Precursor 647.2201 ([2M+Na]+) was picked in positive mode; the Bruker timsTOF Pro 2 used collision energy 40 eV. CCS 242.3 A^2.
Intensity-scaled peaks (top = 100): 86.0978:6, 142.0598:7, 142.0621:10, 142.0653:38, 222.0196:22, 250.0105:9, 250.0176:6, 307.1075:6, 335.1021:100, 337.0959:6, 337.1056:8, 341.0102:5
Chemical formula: C14H20N2O4S
Product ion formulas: 222.0196 C8H9NNaO3S+; 142.0621 C8H9NNa+; 86.0978 C5H12N+
Compound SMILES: C1CCN(S(=O)(=O)NC(Cc2ccccc2)C(=O)O)C1C
